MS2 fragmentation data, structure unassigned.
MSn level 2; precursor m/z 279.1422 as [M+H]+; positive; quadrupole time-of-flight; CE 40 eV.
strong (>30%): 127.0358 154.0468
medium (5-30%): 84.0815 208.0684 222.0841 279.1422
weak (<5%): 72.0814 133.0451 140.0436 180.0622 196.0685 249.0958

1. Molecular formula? C14H16F2N4
2. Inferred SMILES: CCN1CCn2c(Cc3c(F)cccc3F)nnc2C1
